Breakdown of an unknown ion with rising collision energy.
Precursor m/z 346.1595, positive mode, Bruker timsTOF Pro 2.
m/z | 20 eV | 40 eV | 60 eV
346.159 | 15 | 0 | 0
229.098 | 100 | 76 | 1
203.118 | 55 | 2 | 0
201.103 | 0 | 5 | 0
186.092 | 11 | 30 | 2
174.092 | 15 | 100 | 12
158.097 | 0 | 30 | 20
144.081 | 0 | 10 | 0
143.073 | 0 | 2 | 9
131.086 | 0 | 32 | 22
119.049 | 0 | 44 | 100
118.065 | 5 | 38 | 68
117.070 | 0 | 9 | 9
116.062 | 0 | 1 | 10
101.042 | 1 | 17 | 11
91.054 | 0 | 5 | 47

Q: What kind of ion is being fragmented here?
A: [M+H]+
Q: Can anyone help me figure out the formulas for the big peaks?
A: 229.098 C13H13N2O2+; 203.118 C12H15N2O+; 186.092 C12H12NO+; 174.092 C11H12NO+; 158.097 C11H12N+; 118.065 C8H8N+; 101.042 C5H9S+; 91.054 C7H7+
Q: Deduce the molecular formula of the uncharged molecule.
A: C18H23N3O2S
Q: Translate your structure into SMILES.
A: Cc1ccc(-c2nc(CCNC(=O)NC3CCSCC3)co2)cc1
